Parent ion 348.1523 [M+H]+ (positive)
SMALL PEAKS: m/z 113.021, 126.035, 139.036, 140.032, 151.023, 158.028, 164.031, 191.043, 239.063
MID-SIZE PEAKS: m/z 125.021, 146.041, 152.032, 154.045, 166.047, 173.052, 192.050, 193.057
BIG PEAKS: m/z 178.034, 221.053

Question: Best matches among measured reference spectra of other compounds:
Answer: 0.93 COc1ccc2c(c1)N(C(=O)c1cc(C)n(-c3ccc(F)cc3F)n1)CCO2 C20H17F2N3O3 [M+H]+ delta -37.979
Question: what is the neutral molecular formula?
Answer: C18H19F2N3O2
Question: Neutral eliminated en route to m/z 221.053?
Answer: C7H13NO
Question: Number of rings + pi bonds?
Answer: 10
Question: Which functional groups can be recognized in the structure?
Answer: amide, alcohol, benzene ring, piperidine, pyrrolidine, pyrazole, aryl fluoride
Question: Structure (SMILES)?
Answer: c1c(F)ccc(-n2nc(C(=O)N3C4CCC3CC(O)C4)cc2C)c1F
Question: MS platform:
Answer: Bruker timsTOF Pro 2
Question: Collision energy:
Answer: 60 eV
Question: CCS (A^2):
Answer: 181.8
